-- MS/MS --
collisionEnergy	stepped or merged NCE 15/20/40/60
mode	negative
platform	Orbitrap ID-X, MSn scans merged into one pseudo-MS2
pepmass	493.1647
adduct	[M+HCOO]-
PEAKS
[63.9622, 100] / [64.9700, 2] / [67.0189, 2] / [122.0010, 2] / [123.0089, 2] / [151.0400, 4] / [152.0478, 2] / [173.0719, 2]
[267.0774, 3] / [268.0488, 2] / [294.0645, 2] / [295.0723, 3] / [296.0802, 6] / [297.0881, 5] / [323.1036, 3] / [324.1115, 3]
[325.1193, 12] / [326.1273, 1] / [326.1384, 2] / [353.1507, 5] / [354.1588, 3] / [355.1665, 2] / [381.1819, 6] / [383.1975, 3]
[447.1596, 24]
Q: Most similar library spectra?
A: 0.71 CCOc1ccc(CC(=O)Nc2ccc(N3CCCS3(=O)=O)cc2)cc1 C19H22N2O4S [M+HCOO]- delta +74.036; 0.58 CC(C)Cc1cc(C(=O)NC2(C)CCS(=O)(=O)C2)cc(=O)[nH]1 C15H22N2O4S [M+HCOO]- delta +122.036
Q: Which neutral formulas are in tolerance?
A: C22H28N2O6S (-0.7 ppm), C13H27F6N4O4P (-2.0 ppm), C26H20N6O2 (+3.8 ppm); 119 CHNOPSFCl formulas within 5 ppm
Q: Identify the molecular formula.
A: C22H28N2O6S
Q: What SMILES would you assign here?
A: CCOc1cc(C(=O)Nc2ccc(N3CCCS3(=O)=O)cc2)cc(OCC)c1OCC
